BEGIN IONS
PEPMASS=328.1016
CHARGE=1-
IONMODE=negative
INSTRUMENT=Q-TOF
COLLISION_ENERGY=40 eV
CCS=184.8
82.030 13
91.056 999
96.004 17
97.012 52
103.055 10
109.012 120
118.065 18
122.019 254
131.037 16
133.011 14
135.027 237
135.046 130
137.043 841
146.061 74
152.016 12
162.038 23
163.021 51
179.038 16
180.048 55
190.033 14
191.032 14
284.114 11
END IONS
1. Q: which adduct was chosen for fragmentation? [M-H]-
2. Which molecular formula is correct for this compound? C18H19NO3S
3. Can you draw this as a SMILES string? Cc1ccsc1C1CC1C(=O)NCCc1ccc(C(=O)O)cc1
4. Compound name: 4-(2-{[2-(3-methylthiophen-2-yl)cyclopropyl]formamido}ethyl)benzoic acid
